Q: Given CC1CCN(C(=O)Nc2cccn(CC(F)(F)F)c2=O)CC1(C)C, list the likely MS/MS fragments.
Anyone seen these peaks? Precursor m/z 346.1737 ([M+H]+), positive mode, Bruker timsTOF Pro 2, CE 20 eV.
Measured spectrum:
98.097 91 <C6H12N+>
128.144 568 <C8H18N+>
154.123 999 <C9H16NO+>
219.038 441 <C8H6F3N2O2+>
346.174 388 <C16H23F3N3O2+>
